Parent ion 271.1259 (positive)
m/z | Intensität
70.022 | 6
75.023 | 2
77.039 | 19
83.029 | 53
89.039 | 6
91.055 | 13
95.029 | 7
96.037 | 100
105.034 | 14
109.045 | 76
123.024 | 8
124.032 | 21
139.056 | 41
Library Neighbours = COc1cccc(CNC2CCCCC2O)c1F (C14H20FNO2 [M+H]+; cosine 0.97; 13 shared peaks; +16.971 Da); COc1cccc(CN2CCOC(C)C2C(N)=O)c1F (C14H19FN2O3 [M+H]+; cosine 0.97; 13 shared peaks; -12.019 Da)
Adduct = [M+H]+
Formula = C13H16F2N2O2
Groups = amide, methoxy, tertiary amine, benzene ring, pyrrolidine, aryl fluoride
Smiles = COc1cccc(CN2CC(F)CC2C(N)=O)c1F
Name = (2S,4R)-4-fluoro-1-[(2-fluoro-3-methoxyphenyl)methyl]pyrrolidine-2-carboxamide
Instrument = Bruker timsTOF Pro 2
Collision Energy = 60 eV
Ccs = 156.1
